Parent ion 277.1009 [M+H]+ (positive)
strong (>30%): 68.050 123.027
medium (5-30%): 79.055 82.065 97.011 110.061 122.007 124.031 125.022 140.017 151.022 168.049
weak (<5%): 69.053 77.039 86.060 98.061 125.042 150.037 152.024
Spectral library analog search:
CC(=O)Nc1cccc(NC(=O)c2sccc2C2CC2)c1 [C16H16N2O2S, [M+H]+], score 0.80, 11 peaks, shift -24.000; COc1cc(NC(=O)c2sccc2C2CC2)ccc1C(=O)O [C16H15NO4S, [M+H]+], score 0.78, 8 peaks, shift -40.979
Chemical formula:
C14H16N2O2S
For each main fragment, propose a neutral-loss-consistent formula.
151.022 C8H7OS+; 123.027 C7H7S+; 110.061 C6H8NO+; 82.065 C5H8N+; 68.050 C4H6N+
Candidate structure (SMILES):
Cc1noc(C)c1CNC(=O)c1sccc1C1CC1
MS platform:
Bruker timsTOF Pro 2
Which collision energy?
40 eV
CCS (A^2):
165.6
